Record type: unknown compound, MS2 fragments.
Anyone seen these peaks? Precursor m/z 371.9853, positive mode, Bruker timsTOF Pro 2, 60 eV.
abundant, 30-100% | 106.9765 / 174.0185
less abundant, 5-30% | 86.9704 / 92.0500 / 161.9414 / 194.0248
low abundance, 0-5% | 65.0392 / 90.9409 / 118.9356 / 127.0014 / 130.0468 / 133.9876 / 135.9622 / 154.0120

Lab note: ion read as [M+H]+, so M = 371.9853 - 1.0073 = 370.9780 Da.
Of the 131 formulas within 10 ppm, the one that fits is C11H9ClF3N3O2S2 (+0.9 ppm, RDBE 7).
Identify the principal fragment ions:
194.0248 C7H7F3NS+, loss of C4H3ClN2O2S
174.0185 C7H6F2NS+, loss of C4H4ClFN2O2S
161.9414 C4HClNO2S+, loss of C7H9F3N2S
154.0120 C7H5FNS+, loss of C4H5ClF2N2O2S
135.9622 C3H3ClNOS+, loss of C8H7F3N2OS
Product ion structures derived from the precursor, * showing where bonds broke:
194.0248 *C(C)(C)c1nc(C(F)(F)F)cs1
161.9414 *C(=O)c1snc(O)c1Cl
135.9622 *c1snc(O)c1Cl
What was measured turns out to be CC(C)(NC(=O)c1snc(O)c1Cl)c1nc(C(F)(F)F)cs1, i.e. C11H9ClF3N3O2S2.
